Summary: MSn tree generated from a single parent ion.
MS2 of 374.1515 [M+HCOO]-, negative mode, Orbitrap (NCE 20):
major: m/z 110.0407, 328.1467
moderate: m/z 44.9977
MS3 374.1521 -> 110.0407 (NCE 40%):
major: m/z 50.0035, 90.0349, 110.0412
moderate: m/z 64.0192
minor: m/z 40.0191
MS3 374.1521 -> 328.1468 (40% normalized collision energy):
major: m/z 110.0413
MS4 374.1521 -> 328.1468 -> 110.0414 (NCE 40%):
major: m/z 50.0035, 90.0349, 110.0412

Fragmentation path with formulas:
C19H21FN3O4- -(C13H16N2O4)-> C6H5FN-
C19H21FN3O4- -(CH2O2)-> C18H19FN3O2- -(C12H14N2O2)-> C6H5FN-
1. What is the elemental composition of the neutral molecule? C18H20FN3O2
2. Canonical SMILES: COc1ccccc1N1CCC(NC(=O)Nc2cccc(F)c2)C1
